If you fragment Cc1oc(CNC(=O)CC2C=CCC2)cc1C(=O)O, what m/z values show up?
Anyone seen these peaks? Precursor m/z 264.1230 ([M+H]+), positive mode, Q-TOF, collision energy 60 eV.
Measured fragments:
intense [> 30 %]: m/z 121.029; 93.034
moderate [5–30 %]: m/z 139.040; 79.018
faint [≤ 5 %]: m/z 84.081; 77.039
Ion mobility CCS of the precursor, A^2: 165.3
